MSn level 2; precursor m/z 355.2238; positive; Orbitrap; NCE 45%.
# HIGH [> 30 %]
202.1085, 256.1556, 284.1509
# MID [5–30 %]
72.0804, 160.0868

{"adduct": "[M+H]+", "neutral_mass": "354.2168", "formula": "C19H26N6O", "smiles": "Cc1cc(C)n(-c2cncc(N3CCC(C(=O)N4CCCC4)CC3)n2)n1"}
